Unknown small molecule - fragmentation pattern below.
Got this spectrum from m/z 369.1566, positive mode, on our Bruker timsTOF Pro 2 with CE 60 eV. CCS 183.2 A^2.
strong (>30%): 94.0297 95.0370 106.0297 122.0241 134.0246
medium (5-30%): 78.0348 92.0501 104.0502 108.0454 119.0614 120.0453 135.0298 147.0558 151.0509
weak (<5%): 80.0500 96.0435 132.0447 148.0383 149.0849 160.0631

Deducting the [M+H]+ adduct from the precursor gives 369.1566 - 1.0073 = 368.1493 Da.
Got 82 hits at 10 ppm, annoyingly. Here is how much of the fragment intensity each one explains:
C12H20N10O2S +0.5 ppm, 100%
C16H21FN4O5 -0.7 ppm, 100%
C19H20N4O4 +2.4 ppm, 100%
C14H21ClN8O2 +4.7 ppm, 100%
Candidate C19H20N4O4 preferred (+2.4 ppm, RDBE 12); candidates such as C12H20N10O2S achieve the same coverage only with more heteroatom kinds.
Reading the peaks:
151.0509 C7H7N2O2+, loss of C12H14N2O2
147.0558 C8H7N2O+, loss of C11H14N2O3
134.0246 C7H4NO2+, loss of C12H17N3O2
122.0241 C6H4NO2+, loss of C13H17N3O2
120.0453 C7H6NO+, loss of C12H15N3O3
106.0297 C6H4NO+, loss of C13H17N3O3
104.0502 C7H6N+, loss of C12H15N3O4
94.0297 C5H4NO+, loss of C14H17N3O3
78.0348 C5H4N+, loss of C14H17N3O4
Assigned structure NC(=O)c1ncoc1C1C2CC1N(C(=O)c1ccnc(OC3CCC3)c1)C2; molecular formula C19H20N4O4.
